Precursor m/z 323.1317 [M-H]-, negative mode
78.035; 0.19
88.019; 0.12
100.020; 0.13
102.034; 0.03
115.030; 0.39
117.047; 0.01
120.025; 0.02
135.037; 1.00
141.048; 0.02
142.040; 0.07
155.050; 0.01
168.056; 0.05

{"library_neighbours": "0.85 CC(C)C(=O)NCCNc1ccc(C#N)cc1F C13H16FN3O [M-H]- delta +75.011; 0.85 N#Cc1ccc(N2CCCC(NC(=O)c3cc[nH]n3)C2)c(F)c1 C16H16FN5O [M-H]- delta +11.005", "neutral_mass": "324.1386", "formula": "C18H17FN4O", "precursor_ion": "C18H16FN4O-", "fragments": "168.056 C10H6N3-, 142.040 C8H4N3-, 135.037 C7H4FN2-, 115.030 C7H3N2-, 102.034 C7H4N-, 100.020 C7H2N-, 88.019 C6H2N-, 78.035 C5H4N-", "smiles": "N#Cc1ccc(N2CCCC(NC(=O)c3cccnc3)C2)c(F)c1", "instrument": "Bruker timsTOF Pro 2", "collision_energy": "60 eV", "ccs": "178.5"}
